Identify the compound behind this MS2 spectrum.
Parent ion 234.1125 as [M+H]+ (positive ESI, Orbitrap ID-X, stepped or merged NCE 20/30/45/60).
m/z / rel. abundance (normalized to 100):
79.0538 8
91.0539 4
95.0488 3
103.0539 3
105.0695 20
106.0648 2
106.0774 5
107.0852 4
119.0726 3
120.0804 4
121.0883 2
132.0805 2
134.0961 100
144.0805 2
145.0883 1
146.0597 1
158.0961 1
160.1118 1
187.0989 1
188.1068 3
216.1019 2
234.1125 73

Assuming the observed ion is [M+H]+, M is 234.1125 - 1.0073 = 233.1052 Da.
For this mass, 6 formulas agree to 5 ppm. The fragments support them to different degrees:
C13H15NO3 +0.1 ppm, 99%
C11H17F2NS +1.1 ppm, 88%
C7H16N5O2P +4.6 ppm, 96%
C10H16FNO4 -4.8 ppm, 14%
Looks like C13H15NO3 is the answer: fragments fit, +0.1 ppm, RDBE 7.
Which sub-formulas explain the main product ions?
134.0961 C9H12N+, loss of C4H4O3
107.0852 C8H11+, loss of C5H5NO3
106.0774 C8H10+, loss of C5H6NO3
105.0695 C8H9+, loss of C5H7NO3
91.0539 C7H7+, loss of C6H9NO3
Substructure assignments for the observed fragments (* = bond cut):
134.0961 *CN(*)c1cccc(C)c1C
107.0852 *c1cccc(C)c1C
106.0774 *c1cccc(C)c1C
105.0695 *c1cccc(C)c1C
Final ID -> Cc1cccc(N2CC(C(=O)O)CC2=O)c1C | C13H15NO3
